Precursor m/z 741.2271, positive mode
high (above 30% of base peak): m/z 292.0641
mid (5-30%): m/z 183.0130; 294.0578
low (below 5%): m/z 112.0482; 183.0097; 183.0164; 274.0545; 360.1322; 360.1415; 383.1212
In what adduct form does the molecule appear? [2M+Na]+. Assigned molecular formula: C19H21NO4S. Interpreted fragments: 292.0641 C14H14NO4S+. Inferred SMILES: CS(=O)(=O)c1cccc(C(=O)Nc2cccc(OC3CCCC3)c2)c1. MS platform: Bruker timsTOF Pro 2. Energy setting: 60 eV. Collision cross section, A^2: 262.4.
